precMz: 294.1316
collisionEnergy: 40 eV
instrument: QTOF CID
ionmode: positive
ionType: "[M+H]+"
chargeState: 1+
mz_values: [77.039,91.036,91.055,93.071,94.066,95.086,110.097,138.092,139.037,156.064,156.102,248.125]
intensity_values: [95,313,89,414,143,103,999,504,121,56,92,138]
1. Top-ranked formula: C13H18F3NO3
2. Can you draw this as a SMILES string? CC(CC(=O)N1CC2CCC1C(C(=O)O)C2)C(F)(F)F
3. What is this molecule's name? 2-(4,4,4-trifluoro-3-methylbutanoyl)-2-azabicyclo[2.2.2]octane-6-carboxylic acid
